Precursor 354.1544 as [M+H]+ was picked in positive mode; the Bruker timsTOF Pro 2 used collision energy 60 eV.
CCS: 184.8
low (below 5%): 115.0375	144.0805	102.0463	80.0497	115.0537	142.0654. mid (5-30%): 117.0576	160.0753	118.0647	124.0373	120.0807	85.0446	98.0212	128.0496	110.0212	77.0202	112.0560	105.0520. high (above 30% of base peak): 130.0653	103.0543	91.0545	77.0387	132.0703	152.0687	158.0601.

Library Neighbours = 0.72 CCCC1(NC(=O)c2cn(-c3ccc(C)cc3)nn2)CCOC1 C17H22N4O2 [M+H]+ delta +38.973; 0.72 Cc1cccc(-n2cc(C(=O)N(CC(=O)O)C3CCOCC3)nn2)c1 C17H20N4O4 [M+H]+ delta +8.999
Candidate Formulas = C16H18F3N5O (+2.2 ppm), C15H23ClF3N3O (-3.0 ppm), C8H22F3N7O3S (+4.1 ppm), C13H24F5NO2S (+6.6 ppm), C9H23F3N5O4P (+8.9 ppm); 54 CHNOPSFCl formulas within 10 ppm
Formula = C16H18F3N5O
Precursor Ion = C16H19F3N5O+
Fragments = 152.0687 C6H9F3N+, 124.0373 C4H5F3N+, 112.0560 C6H7FN+, 110.0212 C3H3F3N+, 98.0212 C2H3F3N+, 91.0545 C7H7+, 77.0387 C6H5+, 77.0202 C3H3F2+
Smiles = Cc1cccc(-n2cc(C(=O)N3CC(N)CCC3C(F)(F)F)nn2)c1
